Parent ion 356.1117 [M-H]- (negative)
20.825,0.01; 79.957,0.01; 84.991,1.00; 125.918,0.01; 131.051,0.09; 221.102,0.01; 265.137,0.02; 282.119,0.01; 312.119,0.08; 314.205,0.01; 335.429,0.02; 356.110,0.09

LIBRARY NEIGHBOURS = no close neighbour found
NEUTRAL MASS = 357.1188
FORMULA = C17H18F3NO4
PRECURSOR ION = C17H17F3NO4-
FRAGMENTS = 312.119 C16H17F3NO2-; 84.991 CF3O-
NEUTRAL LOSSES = CO2 (carbon dioxide) to 312.119
RDBE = 8
SMILES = O=C(O)C1CCCN(C(=O)C2CC2c2ccccc2OC(F)(F)F)C1
INSTRUMENT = Bruker timsTOF Pro 2
COLLISION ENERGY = 40 eV
CCS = 188.8
